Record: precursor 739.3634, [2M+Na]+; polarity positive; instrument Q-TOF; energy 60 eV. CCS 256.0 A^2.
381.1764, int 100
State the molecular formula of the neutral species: C18H25F3N2O2. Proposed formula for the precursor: C36H50F6N4NaO4+.
